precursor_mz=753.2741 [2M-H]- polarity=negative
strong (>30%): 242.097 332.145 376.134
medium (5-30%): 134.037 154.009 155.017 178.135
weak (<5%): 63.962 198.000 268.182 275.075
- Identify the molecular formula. C18H23N3O4S
- Suggested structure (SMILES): Cc1ccc(C(=O)O)cc1S(=O)(=O)Nc1cnn(CC(C)C)c1C1CC1
- Instrument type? Bruker timsTOF Pro 2
- Collision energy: 60 eV
- CCS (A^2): 261.0
